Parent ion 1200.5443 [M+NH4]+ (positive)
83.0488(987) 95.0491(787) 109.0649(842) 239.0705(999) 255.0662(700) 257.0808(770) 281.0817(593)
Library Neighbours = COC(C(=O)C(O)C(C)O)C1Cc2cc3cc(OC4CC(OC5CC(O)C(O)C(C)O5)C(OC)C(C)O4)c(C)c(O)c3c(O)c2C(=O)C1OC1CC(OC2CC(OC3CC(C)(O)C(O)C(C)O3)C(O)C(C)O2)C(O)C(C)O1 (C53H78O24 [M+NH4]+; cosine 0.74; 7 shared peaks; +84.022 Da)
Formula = C57H82O26
Precursor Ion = C57H86NO26+
Class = Organooxygen compounds / Carbohydrates and carbohydrate conjugates
Groups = ester, ketone, phenol, alcohol, methoxy, benzene ring
Name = chromomycin a3
Smiles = COC(C(=O)C(O)C(C)O)C1Cc2cc3cc(OC4CC(OC5CC(O)C(OC)C(C)O5)C(OC(C)=O)C(C)O4)c(C)c(O)c3c(O)c2C(=O)C1OC1CC(OC2CC(OC3CC(C)(O)C(OC(C)=O)C(C)O3)C(O)C(C)O2)C(O)C(C)O1
Main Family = Streptomycetaceae
Instrument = Orbitrap ID-X
Collision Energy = NCE 60%
